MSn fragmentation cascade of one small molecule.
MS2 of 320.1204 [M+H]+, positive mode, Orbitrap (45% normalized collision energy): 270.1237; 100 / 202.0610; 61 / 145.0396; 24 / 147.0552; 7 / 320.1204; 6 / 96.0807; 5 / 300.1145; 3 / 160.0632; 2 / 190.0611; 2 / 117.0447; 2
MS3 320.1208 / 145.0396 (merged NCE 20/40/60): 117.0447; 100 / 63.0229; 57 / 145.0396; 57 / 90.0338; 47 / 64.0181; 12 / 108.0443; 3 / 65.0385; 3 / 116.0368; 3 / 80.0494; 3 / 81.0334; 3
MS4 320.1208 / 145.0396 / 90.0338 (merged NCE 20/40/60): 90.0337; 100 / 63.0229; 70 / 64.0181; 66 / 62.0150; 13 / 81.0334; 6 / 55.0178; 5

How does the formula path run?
C16H16F2N3O2+, minus C8H11F2NO gives C8H5N2O+, minus C2HNO gives C6H4N+
FORMULA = C16H15F2N3O2
SMILES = O=C(c1cc2ccncc2c(=O)[nH]1)N1CCC2(CC1)CC2(F)F
